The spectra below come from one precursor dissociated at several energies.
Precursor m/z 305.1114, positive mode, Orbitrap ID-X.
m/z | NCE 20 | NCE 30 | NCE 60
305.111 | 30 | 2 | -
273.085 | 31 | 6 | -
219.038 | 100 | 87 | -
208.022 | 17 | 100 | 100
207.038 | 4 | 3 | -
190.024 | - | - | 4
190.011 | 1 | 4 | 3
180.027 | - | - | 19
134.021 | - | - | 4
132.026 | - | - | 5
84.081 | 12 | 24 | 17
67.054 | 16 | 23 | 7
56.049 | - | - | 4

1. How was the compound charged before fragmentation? [M+H]+
2. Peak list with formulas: 273.085 C12H12F3N2O2+, 219.038 C8H6F3N2O2+, 84.081 C5H10N+, 67.054 C5H7+
3. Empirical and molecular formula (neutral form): C13H15F3N2O3
4. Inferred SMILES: COC1CCN(C(=O)c2cc(C(F)(F)F)c[nH]c2=O)CC1
